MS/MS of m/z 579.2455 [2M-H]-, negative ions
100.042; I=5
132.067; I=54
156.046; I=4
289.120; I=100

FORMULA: C15H18N2O4
FRAGMENTS: 289.120 C15H17N2O4-; 156.046 C10H6NO-; 132.067 C5H10NO3-; 100.042 C4H6NO2-
SMILES: COCCC(NC(=O)Cc1c[nH]c2ccccc12)C(=O)O
INSTRUMENT: Bruker timsTOF Pro 2
COLLISION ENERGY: 20/40/60 eV combined
CCS: 230.7
